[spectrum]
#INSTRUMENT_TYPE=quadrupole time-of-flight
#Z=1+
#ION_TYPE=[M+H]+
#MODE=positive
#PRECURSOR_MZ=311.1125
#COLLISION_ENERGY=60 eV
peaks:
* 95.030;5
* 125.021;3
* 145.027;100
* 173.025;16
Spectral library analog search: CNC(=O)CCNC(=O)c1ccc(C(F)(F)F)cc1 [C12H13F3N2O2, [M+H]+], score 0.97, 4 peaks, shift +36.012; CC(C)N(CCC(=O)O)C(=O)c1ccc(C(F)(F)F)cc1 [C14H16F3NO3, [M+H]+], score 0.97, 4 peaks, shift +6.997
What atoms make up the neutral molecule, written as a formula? C14H13F3N4O
Best-matching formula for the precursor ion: C14H14F3N4O+
Product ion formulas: 145.027 C7H4F3+
Translate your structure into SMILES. O=C(NCc1nncn1C1CC1)c1ccc(C(F)(F)F)cc1
